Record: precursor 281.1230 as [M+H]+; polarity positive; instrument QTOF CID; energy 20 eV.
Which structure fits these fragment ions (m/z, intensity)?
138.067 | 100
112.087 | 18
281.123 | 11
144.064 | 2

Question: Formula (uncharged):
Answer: C10H15F3N4O2
Question: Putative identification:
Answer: 1-(1,3-dimethyl-1H-pyrazol-5-yl)-3-(4,4,4-trifluoro-3-hydroxybutyl)urea
Question: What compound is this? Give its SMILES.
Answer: FC(F)(F)C(O)CCNC(=O)Nc1cc(C)nn1C
